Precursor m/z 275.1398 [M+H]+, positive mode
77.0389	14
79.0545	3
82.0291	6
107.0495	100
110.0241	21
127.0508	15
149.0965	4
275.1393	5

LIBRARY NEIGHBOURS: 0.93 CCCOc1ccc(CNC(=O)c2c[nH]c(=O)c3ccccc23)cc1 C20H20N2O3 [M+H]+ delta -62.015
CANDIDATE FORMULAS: C10H21F3N2OS (-0.5 ppm), C15H18N2O3 (+2.8 ppm), C9H19N6O2P (+6.6 ppm); 19 CHNOPSFCl formulas within 10 ppm
FORMULA: C15H18N2O3
SMILES: CC(CCc1ccc(O)cc1)NC(=O)Cc1ccon1
INSTRUMENT: Bruker timsTOF Pro 2
COLLISION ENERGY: stepped 20/40/60 eV
CCS: 157.9
